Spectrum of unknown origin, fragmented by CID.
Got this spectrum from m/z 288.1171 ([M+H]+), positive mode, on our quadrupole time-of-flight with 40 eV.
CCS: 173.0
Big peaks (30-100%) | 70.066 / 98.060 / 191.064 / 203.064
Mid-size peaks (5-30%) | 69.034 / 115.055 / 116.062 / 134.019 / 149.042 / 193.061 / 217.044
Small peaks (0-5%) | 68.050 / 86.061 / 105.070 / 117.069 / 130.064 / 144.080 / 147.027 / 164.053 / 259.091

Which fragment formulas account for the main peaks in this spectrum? 259.091 C14H15N2OS+, 217.044 C11H9N2OS+, 203.064 C11H11N2S+, 191.064 C10H11N2S+, 98.060 C5H8NO+, 70.066 C4H8N+, 69.034 C4H5O+. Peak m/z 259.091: C14H15N2OS+. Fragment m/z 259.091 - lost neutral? CH3N. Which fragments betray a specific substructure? 70.066 = pyrrolinium (proline/pyrrolidine immonium). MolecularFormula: C15H17N3OS. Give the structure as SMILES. O=C(Nc1ncc(-c2ccccc2C)s1)C1CCNC1.
